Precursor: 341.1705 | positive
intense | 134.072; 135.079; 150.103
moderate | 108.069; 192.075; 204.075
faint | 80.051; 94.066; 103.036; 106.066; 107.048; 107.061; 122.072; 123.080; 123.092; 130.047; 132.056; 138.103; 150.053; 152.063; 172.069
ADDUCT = [M+H]+
NEUTRAL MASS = 340.1623
CANDIDATE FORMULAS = C18H29O2PS (+1.9 ppm), C15H19F3N6 (+2.6 ppm), C14H21FN6O3 (-7.9 ppm); 46 CHNOPSFCl formulas within 10 ppm
FORMULA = C15H19F3N6
FRAGMENTS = 204.075 C8H9F3N3+, 192.075 C7H9F3N3+, 150.103 C8H12N3+, 134.072 C7H8N3+, 103.036 C5H5F2+
SMILES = CC(C)c1cc(NCc2nnc3n2CCC(C(F)(F)F)C3)ncn1
INSTRUMENT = Bruker timsTOF Pro 2
COLLISION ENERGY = 60 eV
CCS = 185.7
